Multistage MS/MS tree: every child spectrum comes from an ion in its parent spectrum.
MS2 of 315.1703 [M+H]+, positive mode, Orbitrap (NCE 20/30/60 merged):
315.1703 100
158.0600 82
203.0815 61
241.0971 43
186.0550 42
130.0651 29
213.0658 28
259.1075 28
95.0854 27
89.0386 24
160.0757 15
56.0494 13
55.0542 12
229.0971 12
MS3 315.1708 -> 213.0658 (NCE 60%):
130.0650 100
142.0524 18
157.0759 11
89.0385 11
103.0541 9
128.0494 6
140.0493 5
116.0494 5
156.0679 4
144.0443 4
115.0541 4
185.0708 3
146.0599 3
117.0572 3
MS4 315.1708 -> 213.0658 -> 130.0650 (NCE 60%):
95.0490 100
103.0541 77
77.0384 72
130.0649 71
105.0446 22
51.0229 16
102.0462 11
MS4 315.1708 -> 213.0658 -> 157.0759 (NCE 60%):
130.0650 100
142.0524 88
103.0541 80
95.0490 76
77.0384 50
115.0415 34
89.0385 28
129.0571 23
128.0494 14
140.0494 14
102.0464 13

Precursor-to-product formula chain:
C18H23N2O3+ -(C6H14O)-> C12H9N2O2+ -(C3HNO2)-> C9H8N+
C18H23N2O3+ -(C6H14O)-> C12H9N2O2+ -(C2O2)-> C10H9N2+
Question: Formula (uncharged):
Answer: C18H22N2O3
Question: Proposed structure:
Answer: Cn1c(=O)cc(C(=O)NC2CCOC(C)(C)C2)c2ccccc21
